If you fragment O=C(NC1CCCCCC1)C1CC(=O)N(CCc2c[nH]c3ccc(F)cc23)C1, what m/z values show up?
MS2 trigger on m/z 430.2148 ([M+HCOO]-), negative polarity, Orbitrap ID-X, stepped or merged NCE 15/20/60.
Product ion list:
41.998 | 104
44.998 | 135
98.024 | 53
160.056 | 120
166.122 | 112
177.082 | 38
189.082 | 32
194.117 | 936
223.144 | 200
384.208 | 999
